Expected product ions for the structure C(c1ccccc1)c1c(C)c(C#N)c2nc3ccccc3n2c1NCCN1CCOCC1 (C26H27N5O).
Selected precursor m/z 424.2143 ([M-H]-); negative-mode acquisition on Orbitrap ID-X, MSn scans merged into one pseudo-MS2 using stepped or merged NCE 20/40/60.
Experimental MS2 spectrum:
424.214:999[C26H26N5O-] 323.130:37[C21H15N4-] 309.114:46[C20H13N4-] 296.119:118[C20H14N3-] 283.111:119 282.104:112[C19H12N3-] 270.104:846 269.108:124[C19H13N2-] 268.088:53 247.099:272[C15H11N4-] 243.093:47 220.088:239[C14H10N3-] 219.068:685[C13H7N4-] 192.057:49 165.046:79 156.057:50
